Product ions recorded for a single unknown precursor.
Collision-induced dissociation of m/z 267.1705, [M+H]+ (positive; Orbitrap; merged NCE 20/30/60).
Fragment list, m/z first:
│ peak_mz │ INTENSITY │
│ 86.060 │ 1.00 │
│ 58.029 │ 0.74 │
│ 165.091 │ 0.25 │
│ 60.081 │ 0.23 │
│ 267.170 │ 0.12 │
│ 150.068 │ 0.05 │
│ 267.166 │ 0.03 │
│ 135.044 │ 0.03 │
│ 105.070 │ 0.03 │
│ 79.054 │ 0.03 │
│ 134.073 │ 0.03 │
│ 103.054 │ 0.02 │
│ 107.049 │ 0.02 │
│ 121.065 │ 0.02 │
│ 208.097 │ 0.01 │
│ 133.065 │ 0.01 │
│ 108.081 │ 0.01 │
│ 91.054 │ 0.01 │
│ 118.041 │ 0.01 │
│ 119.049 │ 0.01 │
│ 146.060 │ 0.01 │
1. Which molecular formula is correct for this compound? C14H22N2O3
2. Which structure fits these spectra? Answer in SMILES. CCN(C)C(=O)NCCc1ccc(OC)c(OC)c1
